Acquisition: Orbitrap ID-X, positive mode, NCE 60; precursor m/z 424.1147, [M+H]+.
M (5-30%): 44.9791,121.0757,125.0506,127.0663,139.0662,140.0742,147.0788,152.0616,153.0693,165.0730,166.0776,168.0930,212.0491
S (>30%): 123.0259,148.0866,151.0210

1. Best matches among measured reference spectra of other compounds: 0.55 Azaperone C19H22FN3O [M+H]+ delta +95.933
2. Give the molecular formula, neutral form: C19H22FN3O3S2
3. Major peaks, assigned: 212.0491 C8H10N3O2S+; 165.0730 C10H13S+; 151.0210 C8H7OS+; 148.0866 C8H10N3+; 123.0259 C7H7S+
4. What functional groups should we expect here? amide, aniline nitrogen, sulfonamide, thioether, benzene ring, aryl fluoride
5. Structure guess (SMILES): CC(C)Sc1ccc(CC(=O)Nc2cc3c(cc2F)N(C)S(=O)(=O)N3C)cc1
